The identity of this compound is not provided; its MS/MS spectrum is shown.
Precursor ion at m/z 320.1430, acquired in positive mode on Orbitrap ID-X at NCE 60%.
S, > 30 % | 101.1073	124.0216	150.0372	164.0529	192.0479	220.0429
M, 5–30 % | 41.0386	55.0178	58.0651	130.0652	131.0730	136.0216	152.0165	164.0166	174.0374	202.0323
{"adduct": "[M+H]+", "formula": "C16H21N3O2S", "smiles": "CN1CCN(C(=O)CC2CSc3ccccc3NC2=O)CC1"}
